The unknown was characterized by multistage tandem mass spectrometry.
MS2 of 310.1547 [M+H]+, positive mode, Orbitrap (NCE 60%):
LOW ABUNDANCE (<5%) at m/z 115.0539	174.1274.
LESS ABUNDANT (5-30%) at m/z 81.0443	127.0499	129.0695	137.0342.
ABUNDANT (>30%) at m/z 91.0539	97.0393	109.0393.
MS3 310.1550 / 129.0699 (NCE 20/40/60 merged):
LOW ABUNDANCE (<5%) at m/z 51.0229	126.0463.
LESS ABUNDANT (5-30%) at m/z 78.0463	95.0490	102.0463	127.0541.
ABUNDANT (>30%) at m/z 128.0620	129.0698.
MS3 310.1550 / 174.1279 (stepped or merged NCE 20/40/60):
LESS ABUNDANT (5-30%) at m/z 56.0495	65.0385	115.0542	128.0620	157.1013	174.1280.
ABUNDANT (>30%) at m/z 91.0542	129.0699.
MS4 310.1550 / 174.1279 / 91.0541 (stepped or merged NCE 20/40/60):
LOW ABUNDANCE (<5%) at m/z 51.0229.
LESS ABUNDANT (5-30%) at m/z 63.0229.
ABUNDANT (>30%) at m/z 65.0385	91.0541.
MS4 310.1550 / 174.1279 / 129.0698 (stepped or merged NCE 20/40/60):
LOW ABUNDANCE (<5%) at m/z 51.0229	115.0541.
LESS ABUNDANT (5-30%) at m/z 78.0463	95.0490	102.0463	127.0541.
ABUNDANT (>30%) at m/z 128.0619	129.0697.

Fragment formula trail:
C18H20N3O2+, minus C8H11N3O2 gives C10H9+
C18H20N3O2+, minus C6H4N2O2 gives C12H16N+, minus C5H9N gives C7H7+
C18H20N3O2+, minus C6H4N2O2 gives C12H16N+, minus C2H7N gives C10H9+
Q: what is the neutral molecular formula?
C18H19N3O2
Structure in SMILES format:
c1cnn(CC(=O)N2CC3(CC(c4ccccc4)C3)C2)c(=O)c1
